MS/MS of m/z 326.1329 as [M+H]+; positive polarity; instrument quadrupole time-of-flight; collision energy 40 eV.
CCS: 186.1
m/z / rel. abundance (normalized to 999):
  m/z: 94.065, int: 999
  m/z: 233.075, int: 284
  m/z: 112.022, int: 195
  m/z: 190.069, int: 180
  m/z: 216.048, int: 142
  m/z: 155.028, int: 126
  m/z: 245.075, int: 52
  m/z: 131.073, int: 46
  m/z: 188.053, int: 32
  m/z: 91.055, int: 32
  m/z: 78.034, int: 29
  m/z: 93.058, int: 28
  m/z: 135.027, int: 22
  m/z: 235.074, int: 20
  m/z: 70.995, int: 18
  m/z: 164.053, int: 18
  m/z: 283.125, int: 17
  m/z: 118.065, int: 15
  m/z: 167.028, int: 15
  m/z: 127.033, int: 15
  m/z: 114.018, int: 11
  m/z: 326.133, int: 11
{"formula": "C18H19N3OS", "smiles": "Cc1nc(Cc2ccccc2)sc1C(=O)NCc1ccn(C)c1"}
